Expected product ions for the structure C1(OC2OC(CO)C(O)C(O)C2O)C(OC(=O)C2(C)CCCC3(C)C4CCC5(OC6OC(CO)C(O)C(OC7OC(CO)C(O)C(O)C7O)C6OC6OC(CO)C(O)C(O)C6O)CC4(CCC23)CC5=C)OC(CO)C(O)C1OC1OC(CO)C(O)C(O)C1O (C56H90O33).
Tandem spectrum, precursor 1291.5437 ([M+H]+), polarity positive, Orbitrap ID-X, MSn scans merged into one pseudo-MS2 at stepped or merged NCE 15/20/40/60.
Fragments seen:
```
57.0335	4 "C3H5O+"
61.0283	5 "C2H5O2+"
69.0335	6 "C4H5O+"
85.0282	32 "C4H5O2+"
97.0282	8 "C5H5O2+"
109.0284	4
127.0391	10 "C6H7O3+"
145.0493	31 "C6H9O4+"
163.0599	24 "C6H11O5+"
289.0920	7
325.1128	100
487.1660	9 "C18H31O15+"
```
